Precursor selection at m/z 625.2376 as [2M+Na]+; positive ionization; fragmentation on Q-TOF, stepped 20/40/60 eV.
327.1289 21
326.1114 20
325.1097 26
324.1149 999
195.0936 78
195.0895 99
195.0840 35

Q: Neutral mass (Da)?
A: 301.1249
Q: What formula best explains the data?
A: C16H19N3OS
Q: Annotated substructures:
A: amide, thioether, benzene ring, imidazole
Q: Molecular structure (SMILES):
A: Cc1cc(C)cc(-n2ccnc2SCC(=O)NC2CC2)c1
